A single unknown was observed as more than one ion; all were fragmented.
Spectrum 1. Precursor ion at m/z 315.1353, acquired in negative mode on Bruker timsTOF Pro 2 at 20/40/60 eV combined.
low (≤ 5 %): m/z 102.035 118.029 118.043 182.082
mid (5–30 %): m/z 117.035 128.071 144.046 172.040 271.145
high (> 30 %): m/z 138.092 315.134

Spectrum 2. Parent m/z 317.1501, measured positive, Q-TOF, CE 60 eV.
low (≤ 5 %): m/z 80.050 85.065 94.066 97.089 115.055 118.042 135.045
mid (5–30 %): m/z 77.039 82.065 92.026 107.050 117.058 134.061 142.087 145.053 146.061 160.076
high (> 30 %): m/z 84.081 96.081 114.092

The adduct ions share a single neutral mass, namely 316.1426 from 315.1353 as [M-H]-, 316.1428 from 317.1501 as [M+H]+.
Formula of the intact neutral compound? C17H20N2O4. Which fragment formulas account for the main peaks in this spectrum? from the [M-H]- precursor, 271.145 C16H19N2O2-, 172.040 C10H6NO2-, 144.046 C9H6NO-, 128.071 C6H10NO2-, 118.029 C7H4NO-. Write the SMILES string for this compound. COc1ccc(-c2cc(CN3CCCC3(C)C(=O)O)on2)cc1.
